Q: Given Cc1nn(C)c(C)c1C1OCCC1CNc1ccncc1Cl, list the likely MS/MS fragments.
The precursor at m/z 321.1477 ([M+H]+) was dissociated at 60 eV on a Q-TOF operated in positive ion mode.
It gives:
78.0347 [0.082], 105.0453 [0.095], 111.9956 [0.052], 113.0033 [0.153], 114.0113 [0.157]
135.0926 [0.076], 141.0219 [1.000], 149.1081 [0.044]
Ion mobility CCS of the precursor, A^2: 174.4
